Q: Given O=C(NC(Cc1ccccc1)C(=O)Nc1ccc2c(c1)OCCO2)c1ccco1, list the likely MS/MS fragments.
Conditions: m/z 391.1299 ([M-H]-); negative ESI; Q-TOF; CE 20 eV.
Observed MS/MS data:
110.025	7	C5H4NO2-
252.067	7	C15H10NO3-
280.098	88	C17H14NO3-
323.101	2	C18H15N2O4-
391.130	100	C22H19N2O5-
CCS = 198.2
